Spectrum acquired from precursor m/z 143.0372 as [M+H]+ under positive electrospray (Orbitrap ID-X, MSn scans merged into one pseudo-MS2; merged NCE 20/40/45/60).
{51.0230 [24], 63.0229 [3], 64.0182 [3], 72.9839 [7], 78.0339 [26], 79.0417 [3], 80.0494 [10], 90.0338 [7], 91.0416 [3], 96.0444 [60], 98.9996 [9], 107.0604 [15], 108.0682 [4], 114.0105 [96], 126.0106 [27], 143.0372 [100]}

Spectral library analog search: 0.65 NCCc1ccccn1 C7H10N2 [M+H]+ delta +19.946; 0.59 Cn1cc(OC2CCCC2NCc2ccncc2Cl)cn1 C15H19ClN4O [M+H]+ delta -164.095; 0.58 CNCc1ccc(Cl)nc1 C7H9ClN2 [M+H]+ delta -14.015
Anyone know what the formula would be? C6H7ClN2
Functional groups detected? primary amine; pyridine; aryl chloride
Predicted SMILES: NCc1ccnc(Cl)c1
Annotated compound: (2-chloropyridin-4-yl)methanamine
